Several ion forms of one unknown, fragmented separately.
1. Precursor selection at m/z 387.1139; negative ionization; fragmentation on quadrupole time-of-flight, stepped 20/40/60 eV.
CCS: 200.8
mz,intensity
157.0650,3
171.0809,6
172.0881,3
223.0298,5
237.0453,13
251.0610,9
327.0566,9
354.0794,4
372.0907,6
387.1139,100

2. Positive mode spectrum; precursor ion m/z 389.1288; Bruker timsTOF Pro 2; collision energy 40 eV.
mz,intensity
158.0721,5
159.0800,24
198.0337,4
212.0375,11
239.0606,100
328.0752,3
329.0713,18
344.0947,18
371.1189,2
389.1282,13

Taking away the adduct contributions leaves 388.1212 from 387.1139 as [M-H]-, 388.1215 from 389.1288 as [M+H]+.
Q: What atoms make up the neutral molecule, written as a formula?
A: C18H20N4O4S
Q: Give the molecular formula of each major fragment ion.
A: from the [M+H]+ precursor, 329.0713 C15H13N4O3S+, 159.0800 C11H11O+, 158.0721 C9H8N3+
Q: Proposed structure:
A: n1c(N2CCOC(c3ccc(OC)cc3)C2)[nH]c2ccc(S(N)(=O)=O)cc12
